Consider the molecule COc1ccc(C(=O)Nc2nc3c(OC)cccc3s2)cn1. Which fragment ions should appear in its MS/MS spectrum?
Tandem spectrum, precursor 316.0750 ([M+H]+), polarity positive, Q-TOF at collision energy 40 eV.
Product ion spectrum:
m/e,RA
80.050,39
93.021,32
95.013,164
108.045,166
136.040,999
284.036,26
CCS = 172.2
